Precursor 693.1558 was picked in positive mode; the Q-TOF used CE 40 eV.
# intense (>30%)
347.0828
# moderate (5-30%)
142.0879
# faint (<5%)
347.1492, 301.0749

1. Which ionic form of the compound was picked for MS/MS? [2M+H]+
2. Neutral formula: C14H19ClN2O4S
3. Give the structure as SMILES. Cc1cccc(Cl)c1S(=O)(=O)NC1CCN(CC(=O)O)CC1
